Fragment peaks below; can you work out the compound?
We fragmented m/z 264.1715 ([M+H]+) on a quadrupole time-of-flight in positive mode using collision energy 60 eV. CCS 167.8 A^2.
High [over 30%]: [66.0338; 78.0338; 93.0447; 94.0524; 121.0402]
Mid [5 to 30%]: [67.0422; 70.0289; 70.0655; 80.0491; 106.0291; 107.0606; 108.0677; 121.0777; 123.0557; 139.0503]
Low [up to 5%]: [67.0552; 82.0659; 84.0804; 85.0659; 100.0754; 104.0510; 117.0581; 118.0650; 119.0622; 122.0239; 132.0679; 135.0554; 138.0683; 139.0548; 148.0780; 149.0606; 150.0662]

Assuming [M+H]+, subtracting the adduct gives 264.1715 - 1.0073 = 263.1642 Da for the neutral.
Formula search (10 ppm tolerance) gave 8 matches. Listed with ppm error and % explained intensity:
C14H21N3O2 +3.2 ppm, 99%
C9H22ClN7 +6.5 ppm, 42%
C7H18FN9O +9.1 ppm, 37%
Result: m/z 85.0659 explained (C5H9O+, C14H21N3O2); not explained (C9H22ClN7).
Looks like C14H21N3O2 is the answer: fragments fit, +3.2 ppm, RDBE 6.
Fragment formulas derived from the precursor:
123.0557 C6H7N2O+, loss of C8H15NO
121.0402 C6H5N2O+, loss of C8H17NO
106.0291 C6H4NO+, loss of C8H18N2O
94.0524 C5H6N2+, loss of C9H16NO2
93.0447 C5H5N2+, loss of C9H17NO2
78.0338 C5H4N+, loss of C9H18N2O2
70.0655 C4H8N+, loss of C10H14N2O2; pyrrolinium (proline/pyrrolidine immonium)
70.0289 C3H4NO+, loss of C11H18N2O
66.0338 C4H4N+, loss of C10H18N2O2
These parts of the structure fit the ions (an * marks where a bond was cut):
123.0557 *Nc1ccc(C(*)=O)cn1
121.0402 *Nc1ccc(C(*)=O)cn1
106.0291 *C(=O)c1ccc(*)nc1
94.0524 *Nc1ccc(*)cn1
Compound: CC(C)Nc1ccc(C(=O)N2CCCC2CO)cn1; Formula: C14H21N3O2
